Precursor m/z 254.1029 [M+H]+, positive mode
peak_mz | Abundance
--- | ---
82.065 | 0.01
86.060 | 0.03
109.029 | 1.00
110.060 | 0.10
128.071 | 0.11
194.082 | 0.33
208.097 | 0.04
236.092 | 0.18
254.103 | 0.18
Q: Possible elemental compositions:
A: C13H19NS2 (-1.1 ppm), C8H11F4N5 (+2.2 ppm), C12H15NO5 (+2.4 ppm); 11 CHNOPSFCl formulas within 10 ppm
Q: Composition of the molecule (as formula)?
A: C12H15NO5
Q: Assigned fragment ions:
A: 236.092 C12H14NO4+, 194.082 C10H12NO3+, 109.029 C6H5O2+
Q: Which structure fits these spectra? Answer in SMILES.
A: Cc1ccc(C(=O)N2CCOC(CC(=O)O)C2)o1
Q: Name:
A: 2-[4-(5-methylfuran-2-carbonyl)morpholin-2-yl]acetic acid
Q: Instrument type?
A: Bruker timsTOF Pro 2
Q: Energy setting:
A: 20 eV
Q: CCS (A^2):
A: 151.8
